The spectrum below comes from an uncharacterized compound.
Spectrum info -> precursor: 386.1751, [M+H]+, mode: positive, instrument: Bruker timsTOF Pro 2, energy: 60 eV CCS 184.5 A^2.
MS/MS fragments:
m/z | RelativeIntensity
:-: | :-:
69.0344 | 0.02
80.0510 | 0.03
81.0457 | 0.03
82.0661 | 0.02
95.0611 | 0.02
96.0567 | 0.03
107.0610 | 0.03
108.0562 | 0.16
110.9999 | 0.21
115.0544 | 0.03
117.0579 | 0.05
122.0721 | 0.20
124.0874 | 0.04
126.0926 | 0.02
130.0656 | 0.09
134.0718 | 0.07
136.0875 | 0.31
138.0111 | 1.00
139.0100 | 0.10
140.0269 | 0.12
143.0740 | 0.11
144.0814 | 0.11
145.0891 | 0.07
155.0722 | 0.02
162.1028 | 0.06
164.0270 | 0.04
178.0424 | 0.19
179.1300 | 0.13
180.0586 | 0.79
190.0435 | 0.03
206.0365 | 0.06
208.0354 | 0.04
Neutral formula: C20H24ClN5O. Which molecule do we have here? 1-[1-(2-chlorophenyl)pyrrolidine-3-carbonyl]-4-(pyridazin-3-yl)-1,4-diazepane. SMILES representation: O=C(C1CCN(c2ccccc2Cl)C1)N1CCCN(c2cccnn2)CC1.
